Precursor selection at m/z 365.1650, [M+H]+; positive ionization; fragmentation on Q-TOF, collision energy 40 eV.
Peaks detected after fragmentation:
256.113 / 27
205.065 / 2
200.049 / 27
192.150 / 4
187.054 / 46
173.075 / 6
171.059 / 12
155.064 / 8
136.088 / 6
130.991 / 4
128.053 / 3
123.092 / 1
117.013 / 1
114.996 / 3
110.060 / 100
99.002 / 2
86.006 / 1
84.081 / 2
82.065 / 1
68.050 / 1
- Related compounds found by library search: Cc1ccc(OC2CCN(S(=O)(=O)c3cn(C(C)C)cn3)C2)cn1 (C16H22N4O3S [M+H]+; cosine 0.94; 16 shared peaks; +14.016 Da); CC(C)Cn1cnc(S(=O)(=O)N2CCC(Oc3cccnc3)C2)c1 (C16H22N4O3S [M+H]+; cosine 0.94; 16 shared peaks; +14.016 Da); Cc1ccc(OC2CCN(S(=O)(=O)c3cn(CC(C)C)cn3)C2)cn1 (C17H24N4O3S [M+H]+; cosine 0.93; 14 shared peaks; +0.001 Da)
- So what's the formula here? C17H24N4O3S
- Which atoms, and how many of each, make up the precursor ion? C17H25N4O3S+
- Deduced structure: n1cn(CC(C)C)cc1S(=O)(=O)N1CCC(Oc2cccnc2C)C1
- Compound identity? 2-methyl-3-[(1-{[1-(2-methylpropyl)-1H-imidazol-4-yl]sulfonyl}pyrrolidin-3-yl)oxy]pyridine
